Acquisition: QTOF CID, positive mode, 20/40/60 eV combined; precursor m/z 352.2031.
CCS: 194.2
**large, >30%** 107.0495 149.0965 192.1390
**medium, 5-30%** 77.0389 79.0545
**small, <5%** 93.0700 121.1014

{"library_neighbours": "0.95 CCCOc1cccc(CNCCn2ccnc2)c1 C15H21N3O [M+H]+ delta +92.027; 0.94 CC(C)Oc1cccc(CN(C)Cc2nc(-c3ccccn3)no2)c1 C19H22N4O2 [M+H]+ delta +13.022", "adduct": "[M+H]+", "neutral_mass": "351.1947", "candidate_formulas": "C20H30ClNO2 (-1.9 ppm), C21H25N3O2 (+3.3 ppm), C18H29N3O2S (-6.3 ppm), C11H29N9S2 (-8.3 ppm); 30 CHNOPSFCl formulas within 10 ppm", "formula": "C21H25N3O2", "smiles": "c1ccc(CN(C)Cc2nc(-c3ccc(C)cc3)no2)cc1OC(C)C"}
